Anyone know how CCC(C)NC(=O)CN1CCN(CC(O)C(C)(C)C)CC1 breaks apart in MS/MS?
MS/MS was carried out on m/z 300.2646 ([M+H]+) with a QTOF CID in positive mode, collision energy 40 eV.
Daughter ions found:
ProductMz	Height
70.066	10
86.061	8
97.077	16
98.084	63
100.076	9
111.092	19
113.108	14
124.100	10
125.108	13
142.123	5
143.118	41
156.139	6
181.171	7
184.158	5
199.181	100
CCS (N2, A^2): 179.5
